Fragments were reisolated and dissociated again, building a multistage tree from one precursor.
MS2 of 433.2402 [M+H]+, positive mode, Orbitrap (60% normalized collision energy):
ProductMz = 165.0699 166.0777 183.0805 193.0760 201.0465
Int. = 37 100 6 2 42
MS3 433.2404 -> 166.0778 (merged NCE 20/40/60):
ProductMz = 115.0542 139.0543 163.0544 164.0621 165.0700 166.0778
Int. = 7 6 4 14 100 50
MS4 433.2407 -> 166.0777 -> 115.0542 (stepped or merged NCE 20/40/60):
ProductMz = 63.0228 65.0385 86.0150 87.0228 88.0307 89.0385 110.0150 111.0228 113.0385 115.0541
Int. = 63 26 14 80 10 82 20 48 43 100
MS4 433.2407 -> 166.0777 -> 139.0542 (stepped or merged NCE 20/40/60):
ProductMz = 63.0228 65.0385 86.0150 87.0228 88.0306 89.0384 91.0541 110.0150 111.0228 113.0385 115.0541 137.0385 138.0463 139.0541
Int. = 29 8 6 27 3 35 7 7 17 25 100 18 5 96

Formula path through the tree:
C28H34ClN2+ -(C15H24ClN2)-> C13H10+ -(C4H3)-> C9H7+
C28H34ClN2+ -(C15H24ClN2)-> C13H10+ -(C2H3)-> C11H7+
What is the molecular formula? C28H33ClN2
Structure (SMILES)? CC(C)(C)c1ccc(CN2CCN(C(c3ccccc3)c3ccc(Cl)cc3)CC2)cc1
Assigned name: Buclizine
